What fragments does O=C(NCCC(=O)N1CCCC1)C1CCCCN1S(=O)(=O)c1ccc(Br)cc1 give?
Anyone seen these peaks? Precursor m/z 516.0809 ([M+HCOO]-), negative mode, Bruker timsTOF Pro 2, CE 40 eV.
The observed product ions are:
**+++ (30-100%)** 218.912 281.029
**++ (5-30%)** 154.950 169.960 220.905 281.035 283.037
Collision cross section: 206.6
